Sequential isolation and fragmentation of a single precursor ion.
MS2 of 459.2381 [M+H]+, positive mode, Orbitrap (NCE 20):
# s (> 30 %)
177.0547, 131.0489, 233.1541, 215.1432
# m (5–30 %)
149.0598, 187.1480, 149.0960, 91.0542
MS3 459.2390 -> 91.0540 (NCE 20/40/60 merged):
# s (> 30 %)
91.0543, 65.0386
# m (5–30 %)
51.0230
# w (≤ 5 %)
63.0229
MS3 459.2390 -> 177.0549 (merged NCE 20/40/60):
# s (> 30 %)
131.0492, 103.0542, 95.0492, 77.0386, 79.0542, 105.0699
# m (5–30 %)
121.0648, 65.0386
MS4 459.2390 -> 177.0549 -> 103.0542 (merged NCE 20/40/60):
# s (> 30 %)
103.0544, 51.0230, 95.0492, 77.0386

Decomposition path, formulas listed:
C26H35O7+ -(C19H28O7)-> C7H7+
C26H35O7+ -(C16H26O4)-> C10H9O3+ -(C2H2O3)-> C8H7+
Formula: C26H34O7
Smiles: COC1C(OC(=O)C=CC=CC=CC=CC(=O)O)CCC2(CO2)C1C1(C)OC1CC=C(C)C
Name: fumagillin
